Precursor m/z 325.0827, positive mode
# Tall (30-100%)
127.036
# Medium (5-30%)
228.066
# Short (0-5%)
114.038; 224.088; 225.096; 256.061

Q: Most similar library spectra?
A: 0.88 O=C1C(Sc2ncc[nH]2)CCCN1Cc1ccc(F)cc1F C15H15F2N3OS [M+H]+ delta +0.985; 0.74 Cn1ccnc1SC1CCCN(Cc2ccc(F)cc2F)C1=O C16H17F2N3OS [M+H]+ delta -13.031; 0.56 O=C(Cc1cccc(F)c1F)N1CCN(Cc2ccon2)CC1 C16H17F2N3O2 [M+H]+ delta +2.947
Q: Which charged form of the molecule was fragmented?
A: [M+H]+
Q: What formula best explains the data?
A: C15H14F2N2O2S
Q: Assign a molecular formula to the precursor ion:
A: C15H15F2N2O2S+
Q: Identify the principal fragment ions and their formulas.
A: 256.061 C12H12F2NOS+, 228.066 C11H12F2NS+, 127.036 C7H5F2+
Q: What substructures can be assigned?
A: lactam; thioether; benzene ring; aryl fluoride
Q: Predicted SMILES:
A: O=C1C(Sc2ncco2)CCCN1Cc1ccc(F)cc1F
Q: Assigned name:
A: 1-[(2,4-difluorophenyl)methyl]-3-(1,3-oxazol-2-ylsulfanyl)piperidin-2-one
Q: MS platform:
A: Bruker timsTOF Pro 2
Q: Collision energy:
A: 40 eV
